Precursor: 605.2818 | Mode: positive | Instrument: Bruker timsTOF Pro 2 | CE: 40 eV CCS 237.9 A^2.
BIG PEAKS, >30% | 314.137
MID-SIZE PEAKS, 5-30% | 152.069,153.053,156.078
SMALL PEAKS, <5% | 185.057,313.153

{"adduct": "[2M+Na]+", "formula": "C16H21NO4", "fragments": "314.137 C16H21NNaO4+, 156.078 C9H11NNa+, 152.069 C6H11NNaO2+", "smiles": "CCC(NC(=O)C1CCCOC1)(C(=O)O)c1ccccc1"}
